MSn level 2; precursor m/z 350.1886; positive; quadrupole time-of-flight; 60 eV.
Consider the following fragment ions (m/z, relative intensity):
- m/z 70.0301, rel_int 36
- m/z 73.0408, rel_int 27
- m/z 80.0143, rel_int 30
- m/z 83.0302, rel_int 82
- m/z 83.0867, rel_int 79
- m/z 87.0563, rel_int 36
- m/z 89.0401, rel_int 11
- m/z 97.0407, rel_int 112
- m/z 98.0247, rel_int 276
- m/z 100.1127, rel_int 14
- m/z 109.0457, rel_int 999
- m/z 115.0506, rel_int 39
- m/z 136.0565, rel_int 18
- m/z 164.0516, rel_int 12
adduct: [M+H]+
formula: C18H24FN3O3
groups: amide; benzene ring; aryl fluoride
smiles: O=C(NC1CCCCC1)C(CC(N)=O)NC(=O)Cc1cccc(F)c1
